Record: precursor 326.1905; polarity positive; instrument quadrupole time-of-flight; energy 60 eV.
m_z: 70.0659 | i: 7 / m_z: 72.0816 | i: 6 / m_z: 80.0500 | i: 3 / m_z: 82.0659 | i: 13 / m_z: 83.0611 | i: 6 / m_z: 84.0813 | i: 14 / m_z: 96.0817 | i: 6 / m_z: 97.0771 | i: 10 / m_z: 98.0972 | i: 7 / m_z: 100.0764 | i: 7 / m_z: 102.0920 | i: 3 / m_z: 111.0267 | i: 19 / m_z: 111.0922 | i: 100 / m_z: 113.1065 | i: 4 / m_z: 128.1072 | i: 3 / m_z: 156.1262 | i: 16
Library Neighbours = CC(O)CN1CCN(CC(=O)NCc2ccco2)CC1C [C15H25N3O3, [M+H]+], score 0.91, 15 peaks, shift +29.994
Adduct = [M+H]+
Formula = C16H27N3O2S
Groups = amide; alcohol; tertiary amine; piperazine; thiophene
Smiles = C1(C)CN(CC(=O)NCCc2ccsc2)CCN1CC(C)O
Name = 2-[4-(2-hydroxypropyl)-3-methylpiperazin-1-yl]-N-[2-(thiophen-3-yl)ethyl]acetamide
